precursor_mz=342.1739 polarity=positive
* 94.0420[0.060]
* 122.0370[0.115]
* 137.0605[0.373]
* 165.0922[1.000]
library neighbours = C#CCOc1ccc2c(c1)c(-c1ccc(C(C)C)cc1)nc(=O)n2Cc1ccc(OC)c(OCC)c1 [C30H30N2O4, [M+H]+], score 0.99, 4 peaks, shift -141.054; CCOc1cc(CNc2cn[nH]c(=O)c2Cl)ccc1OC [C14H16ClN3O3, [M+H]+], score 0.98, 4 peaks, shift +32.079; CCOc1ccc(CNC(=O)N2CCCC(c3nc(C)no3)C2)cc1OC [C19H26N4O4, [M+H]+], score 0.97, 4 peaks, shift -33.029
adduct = [M+H]+
neutral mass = 341.1661
formula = C17H27NO4S
fragments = 165.0922 C10H13O2+; 137.0605 C8H9O2+; 122.0370 C7H6O2+; 94.0420 C6H6O+
smiles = CCOc1cc(CN2CCC(C)(C)S(=O)(=O)CC2)ccc1OC
instrument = Bruker timsTOF Pro 2
collision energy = stepped 20/40/60 eV
ccs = 181.8
